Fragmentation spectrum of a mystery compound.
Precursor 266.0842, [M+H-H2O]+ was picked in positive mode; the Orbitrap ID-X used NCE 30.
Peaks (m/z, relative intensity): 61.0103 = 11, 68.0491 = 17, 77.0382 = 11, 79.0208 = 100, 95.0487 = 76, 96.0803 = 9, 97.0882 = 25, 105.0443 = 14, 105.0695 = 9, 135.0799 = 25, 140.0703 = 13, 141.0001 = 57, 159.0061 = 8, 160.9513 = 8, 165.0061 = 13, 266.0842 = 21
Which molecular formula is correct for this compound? C13H17NO4S
Structure, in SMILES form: O=C(O)CC1CCCN(S(=O)(=O)c2ccccc2)C1
